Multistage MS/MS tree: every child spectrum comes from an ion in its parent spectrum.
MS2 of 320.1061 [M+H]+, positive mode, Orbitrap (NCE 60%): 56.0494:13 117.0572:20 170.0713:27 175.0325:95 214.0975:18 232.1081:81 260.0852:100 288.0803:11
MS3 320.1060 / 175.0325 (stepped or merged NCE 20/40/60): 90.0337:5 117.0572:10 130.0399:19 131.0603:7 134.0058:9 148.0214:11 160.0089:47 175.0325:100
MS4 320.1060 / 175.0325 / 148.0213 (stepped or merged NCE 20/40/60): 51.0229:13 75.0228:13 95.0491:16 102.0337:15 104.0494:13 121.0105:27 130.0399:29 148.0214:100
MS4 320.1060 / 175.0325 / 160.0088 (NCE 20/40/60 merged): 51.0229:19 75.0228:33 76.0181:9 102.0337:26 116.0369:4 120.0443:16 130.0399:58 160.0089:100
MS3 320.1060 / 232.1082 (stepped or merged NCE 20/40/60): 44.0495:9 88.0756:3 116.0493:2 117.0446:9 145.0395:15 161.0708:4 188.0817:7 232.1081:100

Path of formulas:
C15H18N3O3S+, minus C6H11NO3 gives C9H7N2S+, minus CHN gives C8H6NS+
C15H18N3O3S+, minus C6H11NO3 gives C9H7N2S+, minus CH3 gives C8H4N2S+
Give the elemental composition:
C15H17N3O3S
Structure, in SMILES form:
COC(=O)CSc1nc(N2CCOCC2)c2ccccc2n1
